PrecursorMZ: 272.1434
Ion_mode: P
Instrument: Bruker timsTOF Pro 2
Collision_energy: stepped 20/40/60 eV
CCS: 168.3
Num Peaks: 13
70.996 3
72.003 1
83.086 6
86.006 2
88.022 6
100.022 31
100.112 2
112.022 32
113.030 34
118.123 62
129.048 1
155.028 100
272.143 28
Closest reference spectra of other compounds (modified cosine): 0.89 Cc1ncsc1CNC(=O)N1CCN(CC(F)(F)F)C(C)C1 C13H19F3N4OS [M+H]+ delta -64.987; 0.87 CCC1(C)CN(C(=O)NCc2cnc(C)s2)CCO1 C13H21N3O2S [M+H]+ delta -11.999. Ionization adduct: [M+H]+. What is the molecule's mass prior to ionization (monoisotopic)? 271.1354. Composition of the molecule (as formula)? C12H21N3O2S. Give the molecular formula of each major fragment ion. 155.028 C6H7N2OS+, 118.123 C6H16NO+, 113.030 C5H7NS+, 112.022 C5H6NS+, 100.022 C4H6NS+. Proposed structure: C(O)C(CC(C)C)NC(=O)NCc1cnc(C)s1. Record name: 3-(1-hydroxy-4-methylpentan-2-yl)-1-[(2-methyl-1,3-thiazol-5-yl)methyl]urea.
